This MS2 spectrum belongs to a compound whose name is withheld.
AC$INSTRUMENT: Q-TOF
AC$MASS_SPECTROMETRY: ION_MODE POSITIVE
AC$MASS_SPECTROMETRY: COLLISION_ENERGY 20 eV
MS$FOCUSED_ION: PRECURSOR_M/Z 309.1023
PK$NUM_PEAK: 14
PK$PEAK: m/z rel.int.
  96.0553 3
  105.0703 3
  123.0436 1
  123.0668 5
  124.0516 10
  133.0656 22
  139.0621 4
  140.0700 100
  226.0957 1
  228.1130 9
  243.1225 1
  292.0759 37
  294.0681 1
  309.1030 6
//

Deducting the [M+H]+ adduct from the precursor gives 309.1023 - 1.0073 = 308.0950 Da.
Formula: C13H16N4O3S, +2.3 ppm, RDBE 8 (one of 54 candidates at 10 ppm).
Diagnostic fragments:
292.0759 C13H14N3O3S+, loss of ammonia (H3N)
139.0621 C5H7N4O+, loss of C8H10O2S
124.0516 C5H6N3O+, loss of C8H11NO2S
123.0668 C5H7N4+, loss of C8H10O3S
105.0703 C8H9+, loss of C5H8N4O3S
Here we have 4-(2,5-dimethylbenzenesulfonamido)-5-methyl-1H-pyrazole-3-carboxamide, C13H16N4O3S, whose SMILES is c1(NS(=O)(=O)c2cc(C)ccc2C)c(C(N)=O)n[nH]c1C.
